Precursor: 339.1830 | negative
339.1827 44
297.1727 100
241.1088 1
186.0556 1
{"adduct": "[M-H]-", "candidate_formulas": "C19H24N4O2 (+1.0 ppm), C16H25FN4O3 (-2.3 ppm), C11H28N6O4S (+2.9 ppm); 38 CHNOPSFCl formulas within 10 ppm", "formula": "C19H24N4O2", "fragments": "297.1727 C17H21N4O-", "smiles": "CC(=O)N1c2ccccc2CC1C(=O)Nc1cc(C)nn1C(C)(C)C", "instrument": "Bruker timsTOF Pro 2", "collision_energy": "20 eV", "ccs": "194.8"}
